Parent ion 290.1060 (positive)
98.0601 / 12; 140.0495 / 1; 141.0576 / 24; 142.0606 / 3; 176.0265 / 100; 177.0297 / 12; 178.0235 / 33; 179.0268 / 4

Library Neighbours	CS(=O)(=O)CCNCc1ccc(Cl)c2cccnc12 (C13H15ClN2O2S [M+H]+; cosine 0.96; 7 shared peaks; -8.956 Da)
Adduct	[M+H]+
Formula	C15H16ClN3O
Fragments	176.0265 C10H7ClN+, 141.0576 C10H7N+, 98.0601 C5H8NO+
Rdbe	9
Smiles	CN1CC(NCc2ccc(Cl)c3cccnc23)CC1=O
Instrument	Bruker timsTOF Pro 2
Collision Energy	40 eV
Ccs	161.5
